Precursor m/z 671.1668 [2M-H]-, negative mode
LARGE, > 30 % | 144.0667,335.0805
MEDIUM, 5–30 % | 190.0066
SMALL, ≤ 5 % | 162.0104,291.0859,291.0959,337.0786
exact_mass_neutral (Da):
336.0877
Which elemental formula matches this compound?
C16H17ClN2O4
Assign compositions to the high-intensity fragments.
335.0805 C16H16ClN2O4-; 190.0066 C10H5ClNO-; 144.0667 C6H10NO3-
Candidate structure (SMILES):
O=C(Cc1c[nH]c2ccc(Cl)cc12)NC1(C(=O)O)CCOCC1
MS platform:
Bruker timsTOF Pro 2
Collision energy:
20/40/60 eV combined
Collision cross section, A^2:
245.2
